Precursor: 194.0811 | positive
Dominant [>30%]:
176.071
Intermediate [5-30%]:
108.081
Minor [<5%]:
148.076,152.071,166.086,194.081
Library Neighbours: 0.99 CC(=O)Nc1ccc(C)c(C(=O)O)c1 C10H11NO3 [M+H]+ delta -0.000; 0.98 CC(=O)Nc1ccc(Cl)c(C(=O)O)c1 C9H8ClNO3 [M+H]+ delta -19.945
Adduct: [M+H]+
Neutral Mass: 193.0739
Candidate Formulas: C10H11NO3 (-0.4 ppm), C8H13F2NS (+0.8 ppm), C5H12ClN5O (+4.1 ppm)
Formula: C10H11NO3
Fragments: 176.071 C10H10NO2+; 148.076 C9H10NO+; 108.081 C7H10N+
Neutral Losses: H2O (water) to 176.071, CH2O2 (formic acid (or H2O + CO)) to 148.076
Smiles: CC(=O)Nc1cc(C(=O)O)ccc1C
Name: 3-acetamido-4-methylbenzoic acid
Instrument: Orbitrap ID-X
Collision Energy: NCE 20
